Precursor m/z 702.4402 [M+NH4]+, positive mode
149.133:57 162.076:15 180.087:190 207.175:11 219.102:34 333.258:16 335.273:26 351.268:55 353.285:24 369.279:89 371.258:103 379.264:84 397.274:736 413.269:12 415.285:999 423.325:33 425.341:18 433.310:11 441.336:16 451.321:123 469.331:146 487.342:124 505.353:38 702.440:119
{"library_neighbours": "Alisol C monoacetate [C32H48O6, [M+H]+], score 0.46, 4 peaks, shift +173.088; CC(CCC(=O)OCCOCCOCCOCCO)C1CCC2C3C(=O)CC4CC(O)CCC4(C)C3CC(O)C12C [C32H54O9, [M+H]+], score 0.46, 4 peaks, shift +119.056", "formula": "C36H60O12", "fragments": "469.331 C30H45O4+, 415.285 C26H39O4+, 397.274 C26H37O3+", "class": "Lipids and lipid-like molecules > Prenol lipids > Terpene glycosides", "smiles": "CC(CC(O)C(O)C(C)(C)O)C1CCC2(C)C3CCC4C(C)(C(=O)OC5OC(CO)C(O)C(O)C5O)C(O)CC(O)C45CC35CCC12C", "instrument": "Orbitrap ID-X", "collision_energy": "NCE 15"}
